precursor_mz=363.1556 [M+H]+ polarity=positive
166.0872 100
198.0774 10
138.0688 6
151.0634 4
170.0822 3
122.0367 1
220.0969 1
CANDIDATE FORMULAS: C18H22N2O6 (+1.5 ppm), C15H27Cl2F3N2 (-5.6 ppm), C9H25ClFN8O2P (-7.6 ppm), C12H26ClF2N4O2P (+9.2 ppm); 92 CHNOPSFCl formulas within 10 ppm
FORMULA: C18H22N2O6
GROUPS: carboxylic acid; amide; lactam; methoxy; benzene ring; pyrrolidine
SMILES: COc1cc(OC)cc(N2CC(C(=O)N3CCC(C(=O)O)C3)CC2=O)c1
NAME: 1-[1-(3,5-dimethoxyphenyl)-5-oxopyrrolidine-3-carbonyl]pyrrolidine-3-carboxylic acid
INSTRUMENT: Bruker timsTOF Pro 2
COLLISION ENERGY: 40 eV
CCS: 187.0
